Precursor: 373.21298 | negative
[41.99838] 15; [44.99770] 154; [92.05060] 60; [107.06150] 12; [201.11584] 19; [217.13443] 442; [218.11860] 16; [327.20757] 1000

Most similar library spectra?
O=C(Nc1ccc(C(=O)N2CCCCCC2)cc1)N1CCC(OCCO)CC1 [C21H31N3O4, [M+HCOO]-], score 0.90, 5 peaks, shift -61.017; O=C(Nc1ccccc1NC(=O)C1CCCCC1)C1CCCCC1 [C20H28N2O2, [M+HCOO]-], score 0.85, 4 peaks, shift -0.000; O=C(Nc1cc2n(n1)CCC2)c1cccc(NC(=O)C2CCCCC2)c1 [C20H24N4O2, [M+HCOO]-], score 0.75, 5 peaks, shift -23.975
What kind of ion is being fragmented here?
[M+HCOO]-
Neutral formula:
C20H28N2O2
Major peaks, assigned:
327.20757 C20H27N2O2-; 217.13443 C13H17N2O-; 92.05060 C6H6N-
Any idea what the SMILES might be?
O=C(Nc1ccc(C(=O)N2CCCCCC2)cc1)C1CCCCC1
Which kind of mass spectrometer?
Orbitrap ID-X, MSn scans merged into one pseudo-MS2
CE:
stepped or merged NCE 15/20/40/60
